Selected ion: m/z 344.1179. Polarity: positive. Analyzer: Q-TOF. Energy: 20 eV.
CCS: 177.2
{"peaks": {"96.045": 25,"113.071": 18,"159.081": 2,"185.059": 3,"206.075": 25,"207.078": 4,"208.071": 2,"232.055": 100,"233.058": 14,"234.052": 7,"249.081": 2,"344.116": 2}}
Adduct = [M+H]+
Neutral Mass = 343.1103
Formula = C16H17N5O2S
Fragments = 232.055 C11H10N3OS+, 206.075 C10H12N3S+, 113.071 C5H9N2O+, 96.045 C5H6NO+
Groups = urea; thioether; benzene ring; pyrazole
Smiles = CSc1cnn(-c2ccccc2)c1NC(=O)NCc1ncoc1C
